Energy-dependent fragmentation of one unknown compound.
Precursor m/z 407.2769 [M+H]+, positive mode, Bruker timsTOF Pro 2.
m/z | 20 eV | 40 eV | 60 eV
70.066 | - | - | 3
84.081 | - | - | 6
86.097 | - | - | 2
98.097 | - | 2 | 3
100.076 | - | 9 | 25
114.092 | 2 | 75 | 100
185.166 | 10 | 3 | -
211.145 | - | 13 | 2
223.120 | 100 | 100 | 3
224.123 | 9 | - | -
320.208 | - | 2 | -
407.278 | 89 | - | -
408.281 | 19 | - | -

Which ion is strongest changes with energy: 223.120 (C10H15N4O2+) at the low end, 114.092 (C6H12NO+) at the high end.
{"fragments": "223.120 C10H15N4O2+; 211.145 C11H19N2O2+; 114.092 C6H12NO+; 100.076 C5H10NO+", "formula": "C20H34N6O3", "smiles": "c1c(NC(=O)N2CCCC(CN3CCOCC3)C2)cnn1CCN1CCOCC1"}
